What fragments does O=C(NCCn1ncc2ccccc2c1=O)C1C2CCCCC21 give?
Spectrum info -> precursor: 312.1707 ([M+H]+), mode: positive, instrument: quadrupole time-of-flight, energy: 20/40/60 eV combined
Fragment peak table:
ABUNDANT (over 30%): 95.086 [C7H11+], 123.081 [C8H11O+], 173.071 [C10H9N2O+], 190.098 [C10H12N3O+], 312.171 [C18H22N3O2+]
LESS ABUNDANT (5 to 30%): 67.055 [C5H7+], 77.039 [C6H5+], 79.055 [C6H7+], 81.034 [C5H5O+], 81.071 [C6H9+], 93.071 [C7H9+], 132.045, 166.123 [C10H16NO+]
LOW ABUNDANCE (up to 5%): 104.050 [C7H6N+], 105.070 [C8H9+], 147.056 [C8H7N2O+], 172.088 [C10H10N3+], 216.077 [C11H10N3O2+]
Collision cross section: 178.8
